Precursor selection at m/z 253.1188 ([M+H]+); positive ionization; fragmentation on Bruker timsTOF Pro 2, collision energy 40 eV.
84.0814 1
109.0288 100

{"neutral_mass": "252.1110", "candidate_formulas": "C12H16N2O4 (+2.0 ppm), C13H12N6 (-3.3 ppm), C10H21O5P (-4.5 ppm); 15 CHNOPSFCl formulas within 10 ppm", "formula": "C12H16N2O4", "fragments": "109.0288 C6H5O2+", "smiles": "Cc1occc1C(=O)N1CCCC(O)(C(N)=O)C1"}
